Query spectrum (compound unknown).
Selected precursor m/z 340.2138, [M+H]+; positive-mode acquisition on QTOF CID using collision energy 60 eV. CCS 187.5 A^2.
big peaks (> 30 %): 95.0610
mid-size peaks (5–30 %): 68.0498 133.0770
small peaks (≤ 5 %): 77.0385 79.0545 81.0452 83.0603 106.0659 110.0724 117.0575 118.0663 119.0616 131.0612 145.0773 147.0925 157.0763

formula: C19H25N5O
smiles: Cn1cnc(CNC(=O)C2C3CCC2(c2ccnn2C2CCC2)C3)c1
